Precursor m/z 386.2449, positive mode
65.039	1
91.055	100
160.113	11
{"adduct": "[M+H]+", "formula": "C22H31N3O3", "precursor_ion": "C22H32N3O3+", "smiles": "O=C(C1CCCN(C(=O)C2CCCN2Cc2ccccc2)C1)N1CCOCC1", "instrument": "Bruker timsTOF Pro 2", "collision_energy": "60 eV", "ccs": "193.8"}
